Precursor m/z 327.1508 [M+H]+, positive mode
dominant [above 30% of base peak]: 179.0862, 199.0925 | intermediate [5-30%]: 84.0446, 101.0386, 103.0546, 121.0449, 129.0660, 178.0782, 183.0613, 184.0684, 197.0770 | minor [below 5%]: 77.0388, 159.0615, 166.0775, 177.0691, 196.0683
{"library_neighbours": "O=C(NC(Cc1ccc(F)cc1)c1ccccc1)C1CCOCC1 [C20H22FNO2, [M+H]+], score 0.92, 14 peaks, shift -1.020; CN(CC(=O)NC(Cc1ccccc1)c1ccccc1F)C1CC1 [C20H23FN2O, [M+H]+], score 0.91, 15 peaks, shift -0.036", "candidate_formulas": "C19H19FN2O2 (+1.4 ppm), C18H24ClFO2 (-4.2 ppm), C14H25F2O4P (-7.1 ppm), C17H18F4N2 (+8.9 ppm); 42 CHNOPSFCl formulas within 10 ppm", "formula": "C19H19FN2O2", "smiles": "O=C1CCC(C(=O)NC(Cc2ccccc2)c2ccccc2F)N1", "instrument": "Bruker timsTOF Pro 2", "collision_energy": "20/40/60 eV combined", "ccs": "200.3"}
